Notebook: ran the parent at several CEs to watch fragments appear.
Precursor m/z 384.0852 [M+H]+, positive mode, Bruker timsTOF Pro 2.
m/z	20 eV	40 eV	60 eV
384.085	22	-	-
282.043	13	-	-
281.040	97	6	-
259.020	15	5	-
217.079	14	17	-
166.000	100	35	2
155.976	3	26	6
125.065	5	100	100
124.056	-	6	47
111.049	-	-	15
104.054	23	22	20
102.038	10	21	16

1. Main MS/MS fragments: 281.040 C12H10FN2O3S+, 166.000 C4H8NO2S2+, 155.976 C5H2NO3S+, 124.056 C7H7FN+, 104.054 C4H10NS+, 102.038 C4H8NS+
2. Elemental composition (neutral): C16H18FN3O3S2
3. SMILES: Cc1ccc(F)cc1NC(=O)c1cc(S(=O)(=O)N2CCSCC2)c[nH]1
